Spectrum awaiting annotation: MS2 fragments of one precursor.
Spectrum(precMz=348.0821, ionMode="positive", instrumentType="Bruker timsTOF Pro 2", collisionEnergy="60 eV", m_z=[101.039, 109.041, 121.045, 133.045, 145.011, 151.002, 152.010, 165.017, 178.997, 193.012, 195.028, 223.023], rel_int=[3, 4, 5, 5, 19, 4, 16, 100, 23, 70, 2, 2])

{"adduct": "[M+H]+", "precursor_ion": "C16H15FN3O3S+", "formula": "C16H14FN3O3S", "smiles": "COC(=O)c1sc2cccc(F)c2c1CNC(=O)c1nccn1C", "name": "methyl 4-fluoro-3-{[(1-methyl-1H-imidazol-2-yl)formamido]methyl}-1-benzothiophene-2-carboxylate"}
